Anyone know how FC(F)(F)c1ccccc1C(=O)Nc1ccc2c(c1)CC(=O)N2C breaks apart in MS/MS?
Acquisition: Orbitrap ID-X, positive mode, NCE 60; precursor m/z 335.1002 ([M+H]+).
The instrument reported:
ProductMz,INTENSITY,label
91.0540,1.00,C7H7+
117.0571,0.57,C8H7N+
118.0649,0.54,C8H8N+
145.0259,0.13,C7H4F3+
146.0598,0.49,C9H8NO+
164.0705,0.82,
173.0208,0.33,C8H4F3O+
295.0882,0.49,C17H12FN2O2+
